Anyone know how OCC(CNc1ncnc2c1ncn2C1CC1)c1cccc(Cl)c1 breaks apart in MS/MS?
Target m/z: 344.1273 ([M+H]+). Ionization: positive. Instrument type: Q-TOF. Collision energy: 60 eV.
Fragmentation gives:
89.0385/238
103.0545/93
115.0544/336
116.0619/312
119.0357/104
125.0156/999
136.0621/227
148.0624/228
160.0635/137
188.0934/116
200.0935/195
